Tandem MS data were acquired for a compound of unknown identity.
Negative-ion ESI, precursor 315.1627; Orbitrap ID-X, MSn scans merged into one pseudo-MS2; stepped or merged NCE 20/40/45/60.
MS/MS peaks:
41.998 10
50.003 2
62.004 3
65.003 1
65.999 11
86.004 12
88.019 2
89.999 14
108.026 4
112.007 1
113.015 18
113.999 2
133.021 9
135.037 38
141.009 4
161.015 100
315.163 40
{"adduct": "[M-H]-", "neutral_mass": "316.1699", "precursor_ion": "C17H20FN4O-", "fragments": "161.015 C8H2FN2O-, 135.037 C7H4FN2-, 113.015 C7HN2-, 86.004 C6N-, 65.999 C3NO-", "diagnostic_ions": "41.998 = cyanate", "formula": "C17H21FN4O", "rdbe": "9", "groups": "tertiary amine; nitrile; urea; benzene ring; pyrrolidine; aryl fluoride", "smiles": "C1CN(C(=O)Nc2ccc(F)c(C#N)c2)CC1CN1CCCC1"}
